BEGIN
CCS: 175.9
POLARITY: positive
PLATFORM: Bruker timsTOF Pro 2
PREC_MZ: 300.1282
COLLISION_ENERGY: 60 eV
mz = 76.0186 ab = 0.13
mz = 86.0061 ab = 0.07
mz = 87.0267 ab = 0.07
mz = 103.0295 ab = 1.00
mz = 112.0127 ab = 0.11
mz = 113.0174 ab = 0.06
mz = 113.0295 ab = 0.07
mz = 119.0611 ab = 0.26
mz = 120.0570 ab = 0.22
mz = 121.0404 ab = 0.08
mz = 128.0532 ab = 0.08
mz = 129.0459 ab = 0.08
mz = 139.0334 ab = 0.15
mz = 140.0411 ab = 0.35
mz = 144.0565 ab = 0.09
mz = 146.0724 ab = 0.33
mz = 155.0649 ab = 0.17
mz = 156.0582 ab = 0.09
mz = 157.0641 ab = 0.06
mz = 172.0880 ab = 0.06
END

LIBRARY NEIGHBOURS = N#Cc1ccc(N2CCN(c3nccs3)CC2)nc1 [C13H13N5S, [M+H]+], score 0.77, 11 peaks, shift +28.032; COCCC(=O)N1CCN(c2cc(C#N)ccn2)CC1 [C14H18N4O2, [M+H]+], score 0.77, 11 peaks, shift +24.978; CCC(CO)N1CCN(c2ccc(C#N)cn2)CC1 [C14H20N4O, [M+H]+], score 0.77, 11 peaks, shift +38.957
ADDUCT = [M+H]+
NEUTRAL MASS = 299.1205
FORMULA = C15H17N5S
FRAGMENTS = 146.0724 C8H8N3+; 140.0411 C6H8N2S+; 103.0295 C6H3N2+
GROUPS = nitrile; pyridine; piperazine; thiazole
SMILES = CCc1cnc(N2CCN(c3ccc(C#N)cn3)CC2)s1
